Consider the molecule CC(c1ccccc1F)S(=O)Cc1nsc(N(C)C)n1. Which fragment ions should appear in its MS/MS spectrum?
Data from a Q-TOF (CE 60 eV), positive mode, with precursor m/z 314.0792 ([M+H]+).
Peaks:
71.0608 21
76.0217 2
77.0388 52 C6H5+
88.0217 4
97.0455 4 C6H6F+
102.0254 5
102.0462 6
103.0549 100
121.0456 4 C8H6F+
123.0613 20 C8H8F+
143.0521 25
